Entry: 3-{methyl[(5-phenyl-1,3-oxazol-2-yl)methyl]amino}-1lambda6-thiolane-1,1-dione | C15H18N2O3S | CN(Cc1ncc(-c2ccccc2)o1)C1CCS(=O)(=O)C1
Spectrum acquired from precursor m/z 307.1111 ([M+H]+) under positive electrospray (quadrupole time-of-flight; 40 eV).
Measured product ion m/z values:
High [above 30% of base peak]: 103.0550; 158.0604 [C10H8NO+]
Mid [5-30%]: 105.0343; 162.0590 [C6H12NO2S+]
Low [below 5%]: 77.0398 [C6H5+]
